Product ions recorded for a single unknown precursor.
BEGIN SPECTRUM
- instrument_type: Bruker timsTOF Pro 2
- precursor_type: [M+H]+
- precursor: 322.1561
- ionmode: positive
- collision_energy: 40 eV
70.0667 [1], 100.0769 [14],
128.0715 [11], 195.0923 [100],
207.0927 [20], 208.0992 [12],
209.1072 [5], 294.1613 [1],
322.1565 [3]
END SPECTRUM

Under [M+H]+, neutral M equals 322.1561 - 1.0073 = 321.1488 Da.
Tolerance 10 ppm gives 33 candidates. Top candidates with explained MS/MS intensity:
C17H24NO3P -1.7 ppm, 100%
C19H19N3O2 +3.4 ppm, 100%
C9H17F2N9O2 +4.7 ppm, 93%
C11H23N5O4S +5.4 ppm, 93%
Rather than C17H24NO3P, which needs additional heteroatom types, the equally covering C19H19N3O2 is selected (+3.4 ppm, RDBE 12).
Explaining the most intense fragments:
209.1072 C14H13N2+, loss of C5H7NO2
208.0992 C14H12N2+, loss of C5H8NO2
207.0927 C14H11N2+, loss of C5H9NO2
195.0923 C13H11N2+, loss of C6H9NO2
128.0715 C6H10NO2+, loss of C13H10N2
100.0769 C5H10NO+, loss of C14H10N2O
Annotation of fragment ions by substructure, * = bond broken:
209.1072 *Cc1c(-c2ccccc2)nc2ccccn12
208.0992 *Cc1c(-c2ccccc2)nc2ccccn12
207.0927 *Cc1c(-c2ccccc2)nc2ccccn12
195.0923 *c1c(-c2ccccc2)nc2ccccn12
Result: (2R)-1-({2-phenylimidazo[1,2-a]pyridin-3-yl}methyl)pyrrolidine-2-carboxylic acid | C19H19N3O2 | O=C(O)C1CCCN1Cc1c(-c2ccccc2)nc2ccccn12
Configuration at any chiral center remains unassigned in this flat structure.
